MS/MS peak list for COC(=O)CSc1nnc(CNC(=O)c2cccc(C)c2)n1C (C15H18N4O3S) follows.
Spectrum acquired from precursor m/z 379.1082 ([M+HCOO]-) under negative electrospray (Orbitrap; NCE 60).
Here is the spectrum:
strong (>30%): 44.9976 141.0232
medium (5-30%): 55.0296 57.9751 114.0124 134.0603 173.0711 229.1084
weak (<5%): 41.9980 72.9747 83.9907 105.0008 166.0072 247.0647 259.0645
